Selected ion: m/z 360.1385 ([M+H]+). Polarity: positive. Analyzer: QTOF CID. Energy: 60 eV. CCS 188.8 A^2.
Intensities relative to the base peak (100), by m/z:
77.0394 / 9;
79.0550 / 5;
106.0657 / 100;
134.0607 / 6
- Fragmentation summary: 134.0607 C8H8NO+; 106.0657 C7H8N+; 77.0394 C6H5+
- Which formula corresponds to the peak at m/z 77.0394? C6H5+
- List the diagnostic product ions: 77.0394 = phenyl
- Give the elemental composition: C18H21N3O3S
- Unsaturation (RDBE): 10
- Anyone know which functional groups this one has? amide; secondary amine; sulfonamide; benzene ring; pyrrolidine
- Putative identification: 4-({[(3S)-1-(benzenesulfonyl)pyrrolidin-3-yl]amino}methyl)benzamide
- Structure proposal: NC(=O)c1ccc(CNC2CCN(S(=O)(=O)c3ccccc3)C2)cc1
